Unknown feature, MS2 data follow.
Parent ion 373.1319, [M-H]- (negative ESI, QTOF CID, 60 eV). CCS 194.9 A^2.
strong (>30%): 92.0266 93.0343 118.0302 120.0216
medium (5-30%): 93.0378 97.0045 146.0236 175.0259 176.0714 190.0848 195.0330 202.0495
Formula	C20H23ClN2O3
Smiles	N(Cc1cccc(Cl)c1)C(=O)C(NC(=O)c1ccc(OC)cc1)C(C)C
